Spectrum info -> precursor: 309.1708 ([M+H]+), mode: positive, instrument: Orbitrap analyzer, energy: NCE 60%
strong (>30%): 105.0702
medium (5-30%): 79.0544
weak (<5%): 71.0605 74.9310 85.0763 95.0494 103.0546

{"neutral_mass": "308.1637", "formula": "C18H20N4O", "precursor_ion": "C18H21N4O+", "fragments": "105.0702 C8H9+; 103.0546 C8H7+; 79.0544 C6H7+", "smiles": "Cc1ccc(CNC(=O)c2cc(C(C)C)n3nccc3n2)cc1", "name": "N-[(4-METHYLPHENYL)METHYL]-7-(PROPAN-2-YL)PYRAZOLO[1,5-A]PYRIMIDINE-5-CARBOXAMIDE"}
